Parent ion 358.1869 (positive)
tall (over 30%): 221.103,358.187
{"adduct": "[M+H]+", "formula": "C18H23N5O3", "fragments": "221.103 C10H13N4O2+", "smiles": "COc1ccc(NC(=O)Nc2cnc(OC)nc2N2CCCC2)c(C)c1", "instrument": "Orbitrap ID-X", "collision_energy": "NCE 20"}
